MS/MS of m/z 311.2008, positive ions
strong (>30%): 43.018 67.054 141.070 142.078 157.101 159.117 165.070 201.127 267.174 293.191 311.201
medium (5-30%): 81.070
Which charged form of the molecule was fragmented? [M+H-2H2O]+. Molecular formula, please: C21H30O4. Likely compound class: Oxosteroids. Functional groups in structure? ketone; alcohol; steroid-type tetracycle. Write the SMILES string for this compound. CC(=O)C1=CCC2C3CC=C4CC(O)CC(O)C4(C)C3C(O)CC12C. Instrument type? Orbitrap ID-X, MSn scans merged into one pseudo-MS2. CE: stepped or merged NCE 20/30/40/60.
